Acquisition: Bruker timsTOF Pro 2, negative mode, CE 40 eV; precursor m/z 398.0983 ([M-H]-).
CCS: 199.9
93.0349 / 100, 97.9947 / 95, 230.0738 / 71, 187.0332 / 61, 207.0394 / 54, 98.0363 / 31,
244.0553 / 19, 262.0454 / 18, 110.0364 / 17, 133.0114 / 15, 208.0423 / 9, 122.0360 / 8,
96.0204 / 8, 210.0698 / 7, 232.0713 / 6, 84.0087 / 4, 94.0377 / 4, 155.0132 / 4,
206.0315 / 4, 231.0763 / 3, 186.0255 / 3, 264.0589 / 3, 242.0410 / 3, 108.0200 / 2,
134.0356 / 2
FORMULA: C20H18FN3O3S
PRECURSOR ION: C20H17FN3O3S-
FRAGMENTS: 244.0553 C12H10N3OS-; 207.0394 C10H8FN2S-; 187.0332 C10H7N2S-; 97.9947 C3H2N2S-; 93.0349 C6H5O-
RDBE: 13
SMILES: O=C(COc1ccccc1)NCC(=O)Nc1ncc(Cc2ccccc2F)s1
